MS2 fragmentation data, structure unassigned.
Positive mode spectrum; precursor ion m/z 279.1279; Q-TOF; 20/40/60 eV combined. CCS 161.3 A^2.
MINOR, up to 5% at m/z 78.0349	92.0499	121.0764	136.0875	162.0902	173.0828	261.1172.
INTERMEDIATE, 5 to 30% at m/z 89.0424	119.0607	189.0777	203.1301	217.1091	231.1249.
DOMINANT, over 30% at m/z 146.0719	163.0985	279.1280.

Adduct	[M+H]+
Formula	C13H18N4OS
Smiles	C(=O)(Nc1ncnc2[nH]c(C)c(C)c12)C(CC)SC
